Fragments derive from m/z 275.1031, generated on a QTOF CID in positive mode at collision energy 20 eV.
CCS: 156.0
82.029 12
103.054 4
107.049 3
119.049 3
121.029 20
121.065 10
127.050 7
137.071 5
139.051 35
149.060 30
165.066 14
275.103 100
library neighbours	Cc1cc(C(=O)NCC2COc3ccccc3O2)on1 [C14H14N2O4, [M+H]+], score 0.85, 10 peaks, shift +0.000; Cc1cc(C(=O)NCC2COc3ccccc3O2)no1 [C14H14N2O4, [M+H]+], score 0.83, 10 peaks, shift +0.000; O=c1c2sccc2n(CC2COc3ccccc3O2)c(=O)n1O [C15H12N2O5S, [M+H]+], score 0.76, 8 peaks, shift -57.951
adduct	[M+H]+
formula	C14H14N2O4
fragments	165.066 C8H9N2O2+; 149.060 C9H9O2+; 139.051 C6H7N2O2+; 121.029 C7H5O2+; 82.029 C4H4NO+
groups	amide, benzene ring
smiles	CN(CC1COc2ccccc2O1)C(=O)c1ccon1
